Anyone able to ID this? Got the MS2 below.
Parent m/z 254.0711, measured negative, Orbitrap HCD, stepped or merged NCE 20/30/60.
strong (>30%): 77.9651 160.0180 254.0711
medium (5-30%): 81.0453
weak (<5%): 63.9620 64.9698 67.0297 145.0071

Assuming [M-H]-, subtracting the adduct gives 254.0711 + 1.0073 = 255.0784 Da for the neutral.
A 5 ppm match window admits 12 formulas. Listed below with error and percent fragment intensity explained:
C7H15FN3O4P -0.2 ppm, 71%
C8H15ClFN3O3 -0.9 ppm, 71%
C6H11F2N5O4 +1.8 ppm, 71%
C9H13N5O2S -2.4 ppm, 100%
C8H17NO6S +2.8 ppm, 29%
Checked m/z 77.9651 again - fits NO2S- under C9H13N5O2S, nothing fits under C6H11F2N5O4.
Top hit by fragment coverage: C9H13N5O2S [-2.4 ppm, RDBE 6]
Identify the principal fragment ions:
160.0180 C4H6N3O2S-, loss of C5H6N2
81.0453 C4H5N2-, loss of C5H7N3O2S
77.9651 NO2S-, loss of C9H12N4
Hence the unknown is Cc1[nH]ncc1CNS(=O)(=O)c1cn(C)cn1, corresponding to C9H13N5O2S.
